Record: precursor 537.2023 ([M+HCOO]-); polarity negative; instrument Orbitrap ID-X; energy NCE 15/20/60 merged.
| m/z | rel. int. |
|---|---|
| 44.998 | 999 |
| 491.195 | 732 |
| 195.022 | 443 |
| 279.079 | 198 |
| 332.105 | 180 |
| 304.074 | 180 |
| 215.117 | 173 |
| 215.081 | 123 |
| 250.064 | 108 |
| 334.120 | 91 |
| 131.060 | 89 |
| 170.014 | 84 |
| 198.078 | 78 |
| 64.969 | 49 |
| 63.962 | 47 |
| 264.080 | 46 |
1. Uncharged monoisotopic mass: 492.2043
2. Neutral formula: C23H32N4O6S
3. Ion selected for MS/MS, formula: C24H33N4O8S-
4. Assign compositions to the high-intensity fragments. 491.195 C23H31N4O6S-; 198.078 C9H12NO4-
5. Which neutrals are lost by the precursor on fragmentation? CH2O2 (formic acid from the adduct) to 491.195
6. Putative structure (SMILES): O=C(CN1C(=O)C2CCCCN2c2ccc(S(=O)(=O)N3CCCC3)cc21)NCC1COCCO1
